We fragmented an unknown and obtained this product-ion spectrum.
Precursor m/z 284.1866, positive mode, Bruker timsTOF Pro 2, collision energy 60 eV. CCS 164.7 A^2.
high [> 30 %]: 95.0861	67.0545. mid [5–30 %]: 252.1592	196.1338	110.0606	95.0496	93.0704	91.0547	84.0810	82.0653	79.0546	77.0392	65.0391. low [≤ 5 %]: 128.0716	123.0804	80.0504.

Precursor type [M+H]+; M(neutral) = 284.1866 - 1.0073 = 283.1793 Da.
At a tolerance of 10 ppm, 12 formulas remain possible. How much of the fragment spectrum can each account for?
C16H21N5 -1.3 ppm, 85%
C15H25NO4 +3.4 ppm, 100%
C13H22FN5O -5.4 ppm, 98%
A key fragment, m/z 128.0716, matches C6H10NO2+ derived from C15H25NO4 and has no counterpart in C13H22FN5O.
Formula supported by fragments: C15H25NO4, +3.4 ppm, RDBE 4.
Peak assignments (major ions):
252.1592 C14H22NO3+, loss of methanol (CH4O)
110.0606 C6H8NO+, loss of C9H18O3
95.0861 C7H11+, loss of C8H15NO4
95.0496 C6H7O+, loss of C9H19NO3
93.0704 C7H9+, loss of C8H17NO4
84.0810 C5H10N+, loss of C10H16O4; tetrahydropyridinium (piperidine type)
82.0653 C5H8N+, loss of C10H18O4
67.0545 C5H7+, loss of C10H19NO4
65.0391 C5H5+, loss of C10H21NO4
With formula C15H25NO4, the structure that explains the spectrum is C(=O)(N1CCC(C(=O)O)CC1)C1(CCOC)CCCC1.
